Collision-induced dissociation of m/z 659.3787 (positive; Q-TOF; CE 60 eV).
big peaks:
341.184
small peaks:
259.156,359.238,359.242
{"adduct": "[2M+Na]+", "formula": "C18H26N2O3", "smiles": "c1(CNC(=O)CN2CC(O)C3(CC3)C2)ccccc1COCC", "name": "N-{[2-(ethoxymethyl)phenyl]methyl}-2-{7-hydroxy-5-azaspiro[2.4]heptan-5-yl}acetamide"}
